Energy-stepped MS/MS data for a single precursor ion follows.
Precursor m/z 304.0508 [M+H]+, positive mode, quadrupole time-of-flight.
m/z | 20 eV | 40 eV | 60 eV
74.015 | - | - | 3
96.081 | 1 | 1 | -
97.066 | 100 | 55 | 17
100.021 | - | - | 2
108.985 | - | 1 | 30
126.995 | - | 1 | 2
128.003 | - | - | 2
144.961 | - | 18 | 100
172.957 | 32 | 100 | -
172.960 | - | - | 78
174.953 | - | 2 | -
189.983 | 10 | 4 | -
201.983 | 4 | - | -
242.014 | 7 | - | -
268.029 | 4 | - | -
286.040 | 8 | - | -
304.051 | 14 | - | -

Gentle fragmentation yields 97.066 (C6H9O+) as the main ion, while stronger fragmentation makes 144.961 (C6H3Cl2+) the main ion.
fragments	172.957 C7H3Cl2O+; 144.961 C6H3Cl2+; 108.985 C6H2Cl+; 97.066 C6H9O+
formula	C13H15Cl2NO3
smiles	CC1OCCC1(O)CNC(=O)c1cc(Cl)ccc1Cl
